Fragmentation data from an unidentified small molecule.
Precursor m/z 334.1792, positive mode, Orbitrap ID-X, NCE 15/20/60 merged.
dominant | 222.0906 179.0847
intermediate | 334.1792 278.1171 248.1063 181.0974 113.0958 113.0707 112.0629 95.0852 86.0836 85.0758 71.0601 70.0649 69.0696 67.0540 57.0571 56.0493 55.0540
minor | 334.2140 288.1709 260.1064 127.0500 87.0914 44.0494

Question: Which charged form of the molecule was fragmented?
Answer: [M+H]+
Question: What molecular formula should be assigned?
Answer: C14H27N3O4S
Question: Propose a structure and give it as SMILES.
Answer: O=S(=O)(CC)N1CCN(C(=O)NC2CCOC(C)(C)C2)CC1
